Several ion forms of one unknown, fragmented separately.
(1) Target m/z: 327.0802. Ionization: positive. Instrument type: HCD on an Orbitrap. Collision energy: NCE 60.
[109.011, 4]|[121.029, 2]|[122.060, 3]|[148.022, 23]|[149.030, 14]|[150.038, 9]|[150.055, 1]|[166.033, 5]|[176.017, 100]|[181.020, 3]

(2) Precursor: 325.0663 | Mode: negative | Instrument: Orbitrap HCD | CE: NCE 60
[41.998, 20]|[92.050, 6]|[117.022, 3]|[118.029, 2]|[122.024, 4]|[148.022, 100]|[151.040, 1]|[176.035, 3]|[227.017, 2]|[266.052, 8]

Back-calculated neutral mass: 326.0729 from 327.0802 as [M+H]+, 326.0736 from 325.0663 as [M-H]-.
formula: C17H14N2O3S
fragments: from the [M-H]- precursor, 266.052 C15H10N2OS-, 148.022 C8H6NS-, 117.022 C7H3NO-, 92.050 C6H6N-, 41.998 CNO-
smiles: COC(=O)c1ccc(NC(=O)c2ccc3nc(C)sc3c2)cc1
